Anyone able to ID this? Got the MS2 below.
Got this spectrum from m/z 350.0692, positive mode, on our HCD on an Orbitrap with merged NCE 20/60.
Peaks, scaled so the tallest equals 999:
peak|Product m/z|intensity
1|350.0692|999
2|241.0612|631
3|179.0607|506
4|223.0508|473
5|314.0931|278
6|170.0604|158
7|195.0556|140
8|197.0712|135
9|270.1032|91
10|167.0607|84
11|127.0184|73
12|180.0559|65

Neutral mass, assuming [M+H]+: 350.0692 - 1.0073 = 349.0619 Da.
Candidates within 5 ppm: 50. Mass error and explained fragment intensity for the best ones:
C10H14ClFN7O2P 0.0 ppm, 100%
C19H12ClN3O2 +0.3 ppm, 100%
C9H10ClF2N9O2 +1.5 ppm, 100%
Coverage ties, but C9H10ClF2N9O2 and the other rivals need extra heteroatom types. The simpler C19H12ClN3O2 is right (+0.3 ppm; RDBE 15).
Diagnostic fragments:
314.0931 C19H12N3O2+, loss of hydrogen chloride (ClH)
270.1032 C18H12N3+, loss of CHClO2
223.0508 C13H7N2O2+, loss of C6H6ClN
197.0712 C12H9N2O+, loss of C7H4ClNO
195.0556 C12H7N2O+, loss of C7H6ClNO
179.0607 C12H7N2+, loss of C7H6ClNO2
Q: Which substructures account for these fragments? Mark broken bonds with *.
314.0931 *c1cccc(Nc2nc3cc(C(=O)O)ccc3c3cnccc23)c1
270.1032 *c1cccc(Nc2nc3cc(*)ccc3c3cnccc23)c1
223.0508 *c1nc2cc(C(=O)O)ccc2c2cnccc12
179.0607 *c1ccc2c(c1)nc(*)c1ccncc12
Into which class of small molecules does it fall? Naphthyridines
Conclusion: Silmitasertib, C19H12ClN3O2, O=C(O)c1ccc2c(c1)nc(Nc1cccc(Cl)c1)c1ccncc12.
